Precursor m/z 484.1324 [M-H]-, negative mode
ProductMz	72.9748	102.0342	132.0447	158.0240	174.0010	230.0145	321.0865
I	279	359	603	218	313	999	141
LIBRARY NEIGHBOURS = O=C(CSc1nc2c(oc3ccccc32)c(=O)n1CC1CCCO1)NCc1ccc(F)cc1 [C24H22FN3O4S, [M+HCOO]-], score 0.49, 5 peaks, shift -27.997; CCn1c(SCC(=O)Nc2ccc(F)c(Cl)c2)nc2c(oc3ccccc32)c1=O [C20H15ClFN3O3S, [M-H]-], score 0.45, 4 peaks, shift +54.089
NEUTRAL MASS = 485.1409
FORMULA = C27H23N3O4S
PRECURSOR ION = C27H22N3O4S-
FRAGMENTS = 230.0145 C11H6N2O2S-; 132.0447 C8H6NO-; 72.9748 C2HOS-
SMILES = COc1cccc(Cn2c(SCC(=O)NCc3ccccc3)nc3c(oc4ccccc43)c2=O)c1
INSTRUMENT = Orbitrap ID-X
COLLISION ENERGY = NCE 60
